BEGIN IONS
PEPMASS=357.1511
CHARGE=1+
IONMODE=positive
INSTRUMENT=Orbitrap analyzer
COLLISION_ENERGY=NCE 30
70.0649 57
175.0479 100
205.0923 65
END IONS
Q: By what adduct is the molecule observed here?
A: [M+Na]+
Q: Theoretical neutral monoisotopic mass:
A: 334.1617
Q: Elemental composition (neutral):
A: C14H21F3N4O2
Q: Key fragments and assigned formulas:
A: 205.0923 C7H13F3N2Na+, 175.0479 C7H8N2NaO2+, 70.0649 C4H8N+
Q: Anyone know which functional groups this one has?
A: tertiary amine, urea, piperazine, trifluoromethyl
Q: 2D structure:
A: CC(C)c1cc(NC(=O)N2CCN(CC(F)(F)F)C(C)C2)no1
